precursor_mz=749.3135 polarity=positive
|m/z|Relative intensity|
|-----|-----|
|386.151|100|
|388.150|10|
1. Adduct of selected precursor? [2M+Na]+
2. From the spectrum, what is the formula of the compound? C18H25N3O3S
3. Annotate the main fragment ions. 386.151 C18H25N3NaO3S+
4. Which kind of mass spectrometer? Bruker timsTOF Pro 2
5. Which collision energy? stepped 20/40/60 eV
6. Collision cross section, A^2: 264.7
